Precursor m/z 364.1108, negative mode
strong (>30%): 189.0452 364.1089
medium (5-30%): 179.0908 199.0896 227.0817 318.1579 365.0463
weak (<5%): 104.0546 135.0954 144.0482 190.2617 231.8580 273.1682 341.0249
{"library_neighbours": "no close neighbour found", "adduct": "[M-H]-", "formula": "C20H16FN3O3", "name": "1-(4-fluorophenyl)-N-[(1S,2R)-2-hydroxy-2,3-dihydro-1H-inden-1-yl]-6-oxo-1,6-dihydropyridazine-3-carboxamide", "smiles": "c1cccc2c1C(NC(=O)c1ccc(=O)n(-c3ccc(F)cc3)n1)C(O)C2", "instrument": "Bruker timsTOF Pro 2", "collision_energy": "20/40/60 eV combined", "ccs": "195.3"}
